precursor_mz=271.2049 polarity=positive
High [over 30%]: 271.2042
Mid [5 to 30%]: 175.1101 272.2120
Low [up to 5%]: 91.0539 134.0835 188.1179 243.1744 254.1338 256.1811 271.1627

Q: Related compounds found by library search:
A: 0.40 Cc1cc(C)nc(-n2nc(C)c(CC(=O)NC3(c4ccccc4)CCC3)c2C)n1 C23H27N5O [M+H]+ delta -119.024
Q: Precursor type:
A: [M]+
Q: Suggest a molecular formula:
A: C17H25N3
Q: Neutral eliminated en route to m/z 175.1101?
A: C7H12
Q: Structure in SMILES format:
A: c1cc(N)ccc1N1CCN(C2CC3CCC2C3)CC1
Q: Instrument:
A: Orbitrap ID-X
Q: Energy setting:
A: NCE 20
